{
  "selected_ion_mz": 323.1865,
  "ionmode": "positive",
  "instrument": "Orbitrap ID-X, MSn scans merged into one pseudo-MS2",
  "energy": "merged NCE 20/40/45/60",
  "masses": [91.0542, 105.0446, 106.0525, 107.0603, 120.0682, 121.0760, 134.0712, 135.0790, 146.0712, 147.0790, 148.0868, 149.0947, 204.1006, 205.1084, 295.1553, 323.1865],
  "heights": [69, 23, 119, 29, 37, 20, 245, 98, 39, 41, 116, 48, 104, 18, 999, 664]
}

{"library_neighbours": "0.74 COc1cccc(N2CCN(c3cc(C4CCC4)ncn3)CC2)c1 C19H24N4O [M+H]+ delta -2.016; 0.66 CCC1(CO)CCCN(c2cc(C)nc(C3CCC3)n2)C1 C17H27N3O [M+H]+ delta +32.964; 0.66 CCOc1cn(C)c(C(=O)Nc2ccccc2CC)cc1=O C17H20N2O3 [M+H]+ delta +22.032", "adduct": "[M+H]+", "candidate_formulas": "C19H22N4O (-0.4 ppm), C11H24ClFN8 (-1.3 ppm), C16H31FOS2 (-2.5 ppm), C16H23FN4O2 (-4.0 ppm), C12H19FN10 (+4.4 ppm); 13 CHNOPSFCl formulas within 5 ppm", "formula": "C19H22N4O", "precursor_ion": "C19H23N4O+", "diagnostic_ions": "91.0542 = benzyl/tropylium", "groups": "lactam; benzene ring; piperazine; pyrimidine", "smiles": "O=C1CN(c2cc(C3CCC3)ncn2)CCN1Cc1ccccc1"}
